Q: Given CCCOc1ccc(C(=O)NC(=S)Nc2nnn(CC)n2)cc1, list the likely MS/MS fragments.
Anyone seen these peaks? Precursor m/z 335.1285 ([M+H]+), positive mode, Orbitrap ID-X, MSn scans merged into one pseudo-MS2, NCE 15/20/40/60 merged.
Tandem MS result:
[41.0386, 0.03][C3H5+] [43.0542, 0.02][C3H7+] [65.0385, 0.54][C5H5+] [93.0334, 0.04][C6H5O+] [111.0440, 0.14] [121.0283, 1.00][C7H5O2+] [121.0393, 0.19] [163.0753, 0.60][C10H11O2+]
